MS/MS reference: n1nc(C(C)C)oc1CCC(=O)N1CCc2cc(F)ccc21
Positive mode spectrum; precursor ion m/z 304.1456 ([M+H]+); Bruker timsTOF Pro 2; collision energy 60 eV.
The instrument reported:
mz = np.array([71.0244, 72.0461, 82.0300, 91.0551, 97.0758, 100.0395, 109.0451, 113.0716, 118.0656, 125.0337, 126.0358, 136.0563, 138.0712, 146.0407, 150.0718, 164.0509])
rel_int = np.array([293, 346, 181, 129, 166, 401, 198, 535, 178, 131, 126, 899, 518, 1000, 125, 241])
Collision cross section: 174.5
